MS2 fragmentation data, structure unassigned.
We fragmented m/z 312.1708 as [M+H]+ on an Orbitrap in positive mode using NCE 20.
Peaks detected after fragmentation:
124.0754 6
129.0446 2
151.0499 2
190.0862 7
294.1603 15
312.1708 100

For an [M+H]+ ion, the uncharged species has mass 312.1708 - 1.0073 = 311.1635 Da.
Searched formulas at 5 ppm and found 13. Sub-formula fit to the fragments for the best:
C9H23FN7O2P +0.1 ppm, 87%
C18H21N3O2 +0.5 ppm, 100%
C8H19F2N9O2 +1.8 ppm, 87%
C15H22FN3O3 -3.2 ppm, 93%
C16H26NO3P -4.8 ppm, 87%
C18H21N3O2 (+0.5 ppm, RDBE 10) gives the best fit to the product ions.
My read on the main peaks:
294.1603 C18H20N3O+, loss of water (H2O)
190.0862 C11H12NO2+, loss of C7H10N2
Confirmed: Cc1cc(C)nc(NC(=O)c2ccc(C(=O)NC(C)C)cc2)c1 (C18H21N3O2).
